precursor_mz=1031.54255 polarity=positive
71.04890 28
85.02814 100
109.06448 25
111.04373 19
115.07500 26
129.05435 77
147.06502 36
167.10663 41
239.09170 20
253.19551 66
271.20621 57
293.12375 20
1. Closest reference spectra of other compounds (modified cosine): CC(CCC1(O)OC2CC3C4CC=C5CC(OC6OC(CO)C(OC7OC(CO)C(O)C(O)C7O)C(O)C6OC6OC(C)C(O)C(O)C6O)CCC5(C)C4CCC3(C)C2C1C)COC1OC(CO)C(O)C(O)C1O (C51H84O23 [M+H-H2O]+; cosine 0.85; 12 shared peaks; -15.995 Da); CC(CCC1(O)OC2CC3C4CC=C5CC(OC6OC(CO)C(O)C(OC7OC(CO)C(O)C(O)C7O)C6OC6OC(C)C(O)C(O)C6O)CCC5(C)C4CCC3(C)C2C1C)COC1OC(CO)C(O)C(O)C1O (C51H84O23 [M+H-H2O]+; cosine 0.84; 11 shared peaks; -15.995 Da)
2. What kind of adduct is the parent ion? [M+H-H2O]+
3. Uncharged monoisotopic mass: 1048.5454
4. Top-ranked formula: C51H84O22
5. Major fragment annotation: 293.12375 C12H21O8+; 147.06502 C6H11O4+; 129.05435 C6H9O3+; 85.02814 C4H5O2+; 71.04890 C4H7O+
6. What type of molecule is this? Steroids and steroid derivatives / Steroidal glycosides
7. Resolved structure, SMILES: CC(CCC1(O)OC2CC3C4CC=C5CC(OC6OC(CO)C(OC7OC(C)C(O)C(O)C7O)C(O)C6OC6OC(C)C(O)C(O)C6O)CCC5(C)C4CCC3(C)C2C1C)COC1OC(CO)C(O)C(O)C1O
8. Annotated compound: Protodioscin
9. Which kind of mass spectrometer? Orbitrap ID-X
10. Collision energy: 20% (normalized)
